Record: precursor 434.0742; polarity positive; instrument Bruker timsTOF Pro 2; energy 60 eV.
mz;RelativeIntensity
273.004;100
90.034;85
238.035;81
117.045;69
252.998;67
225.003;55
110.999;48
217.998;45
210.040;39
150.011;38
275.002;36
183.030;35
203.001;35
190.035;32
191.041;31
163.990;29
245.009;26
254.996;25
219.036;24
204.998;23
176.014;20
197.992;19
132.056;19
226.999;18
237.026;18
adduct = [M+H]+
neutral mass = 433.0666
precursor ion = C18H12ClF3N7O+
fragments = 273.004 C11H5ClF3N2O+; 252.998 C11H4ClF2N2O+; 90.034 C6H4N+
formula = C18H11ClF3N7O
rdbe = 15
groups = amide, benzene ring, pyrazole, trifluoromethyl, aryl chloride
smiles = O=C(Nc1cccc(-n2cnnn2)c1)c1cnn(-c2ccc(Cl)cc2)c1C(F)(F)F
